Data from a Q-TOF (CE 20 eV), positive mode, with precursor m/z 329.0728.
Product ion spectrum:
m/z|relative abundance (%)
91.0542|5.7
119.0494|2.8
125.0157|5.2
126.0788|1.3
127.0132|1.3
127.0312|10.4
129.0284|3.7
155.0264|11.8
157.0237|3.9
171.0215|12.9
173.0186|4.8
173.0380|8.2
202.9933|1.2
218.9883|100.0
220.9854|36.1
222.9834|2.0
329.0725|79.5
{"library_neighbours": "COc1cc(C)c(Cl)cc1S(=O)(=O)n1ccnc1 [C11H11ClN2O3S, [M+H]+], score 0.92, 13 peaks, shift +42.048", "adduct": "[M+H]+", "candidate_formulas": "C21H13O2P (+0.6 ppm), C14H17ClN2O3S (+2.1 ppm), C10H10F2N8OS (-3.4 ppm), C9H18Cl2N6OS (+4.7 ppm), C14H11F3N2O4 (-4.8 ppm); 94 CHNOPSFCl formulas within 10 ppm", "formula": "C14H17ClN2O3S", "fragments": "218.9883 C8H8ClO3S+, 155.0264 C8H8ClO+, 127.0312 C7H8Cl+", "smiles": "COc1cc(C)c(Cl)cc1S(=O)(=O)n1ccnc1C(C)C"}
